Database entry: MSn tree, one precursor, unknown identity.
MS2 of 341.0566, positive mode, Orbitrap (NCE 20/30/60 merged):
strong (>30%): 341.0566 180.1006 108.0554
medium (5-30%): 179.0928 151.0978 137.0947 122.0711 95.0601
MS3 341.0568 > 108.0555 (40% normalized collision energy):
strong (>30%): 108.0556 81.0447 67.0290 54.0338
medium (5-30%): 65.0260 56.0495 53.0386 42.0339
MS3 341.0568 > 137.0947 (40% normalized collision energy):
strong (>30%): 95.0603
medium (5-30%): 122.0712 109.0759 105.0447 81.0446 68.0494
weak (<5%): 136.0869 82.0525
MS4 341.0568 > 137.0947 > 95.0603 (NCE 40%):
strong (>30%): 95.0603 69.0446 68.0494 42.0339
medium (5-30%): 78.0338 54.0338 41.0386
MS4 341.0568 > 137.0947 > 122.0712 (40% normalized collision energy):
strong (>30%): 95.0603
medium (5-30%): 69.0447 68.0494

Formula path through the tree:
C14H15Cl2N4O2+ -(C9H9Cl2NO2)-> C5H6N3+
{"adduct": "[M+H]+", "formula": "C14H14Cl2N4O2", "smiles": "c1(OC(C)C(=O)NN=Cc2ccnn2C)cc(Cl)ccc1Cl"}
